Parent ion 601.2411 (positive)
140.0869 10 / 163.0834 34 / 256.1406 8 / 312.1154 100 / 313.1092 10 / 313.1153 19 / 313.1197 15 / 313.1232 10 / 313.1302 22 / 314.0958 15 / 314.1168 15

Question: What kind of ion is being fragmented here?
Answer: [2M+Na]+
Question: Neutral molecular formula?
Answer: C15H19N3OS
Question: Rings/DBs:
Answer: 8
Question: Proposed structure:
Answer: CN(CC(O)C1CC1)c1nnc(Cc2ccccc2)s1
Question: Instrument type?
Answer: Bruker timsTOF Pro 2
Question: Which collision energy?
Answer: 60 eV
Question: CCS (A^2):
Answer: 237.4
